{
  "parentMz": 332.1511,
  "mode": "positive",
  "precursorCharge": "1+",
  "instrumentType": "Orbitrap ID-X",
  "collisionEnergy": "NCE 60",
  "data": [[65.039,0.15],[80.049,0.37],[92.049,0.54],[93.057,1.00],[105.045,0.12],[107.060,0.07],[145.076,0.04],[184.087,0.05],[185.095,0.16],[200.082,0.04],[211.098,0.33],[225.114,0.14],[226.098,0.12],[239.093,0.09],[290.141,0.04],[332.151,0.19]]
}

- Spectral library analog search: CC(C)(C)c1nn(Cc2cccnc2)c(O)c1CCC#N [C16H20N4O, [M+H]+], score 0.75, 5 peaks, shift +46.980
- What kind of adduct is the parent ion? [M+H]+
- Which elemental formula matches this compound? C19H17N5O
- Compound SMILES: Cc1nc(-c2cccnc2)nc2c1CCC(=O)N2Cc1ccncc1
- Compound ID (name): 4-METHYL-2-(PYRIDIN-3-YL)-8-[(PYRIDIN-4-YL)METHYL]-5H,6H,7H,8H-PYRIDO[2,3-D]PYRIMIDIN-7-ONE
